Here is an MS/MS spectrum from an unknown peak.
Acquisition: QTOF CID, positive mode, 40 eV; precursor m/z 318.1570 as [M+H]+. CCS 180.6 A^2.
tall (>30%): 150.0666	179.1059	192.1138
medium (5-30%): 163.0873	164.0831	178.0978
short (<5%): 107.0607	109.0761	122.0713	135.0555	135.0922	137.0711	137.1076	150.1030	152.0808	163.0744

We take [M+H]+, so the intact neutral weighs 318.1570 - 1.0073 = 317.1497 Da.
Formula: C15H19N5O3, +2.9 ppm, RDBE 9 (one of 32 candidates at 10 ppm).
Main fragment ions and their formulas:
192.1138 C10H14N3O+, loss of C5H6N2O2
178.0978 C9H12N3O+, loss of C6H8N2O2
164.0831 C8H10N3O+, loss of C7H10N2O2
163.0873 C9H11N2O+, loss of C6H9N3O2
150.0666 C7H8N3O+, loss of C8H12N2O2
135.0922 C8H11N2+, loss of C7H9N3O3
122.0713 C6H8N3+, loss of C9H12N2O3
Suggested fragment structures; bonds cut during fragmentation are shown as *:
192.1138 *CN1CCc2nn(CC)c(=O)cc2C1
178.0978 *N1CCc2nn(CC)c(=O)cc2C1
163.0873 *CCc1nn(CC)c(=O)cc1C*
150.0666 *N1CCc2nn(*)c(=O)cc2C1
Correct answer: C(=O)(CN1CCc2nn(CC)c(=O)cc2C1)Nc1cc(C)on1 with formula C15H19N5O3
